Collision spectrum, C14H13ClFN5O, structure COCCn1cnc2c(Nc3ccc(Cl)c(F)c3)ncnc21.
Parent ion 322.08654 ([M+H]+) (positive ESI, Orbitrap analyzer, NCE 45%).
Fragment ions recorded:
**0-5%** 229.07587 242.08356 290.06053
**5-30%** 228.06804 278.06040 322.08648
**30-100%** 59.04891 264.04460
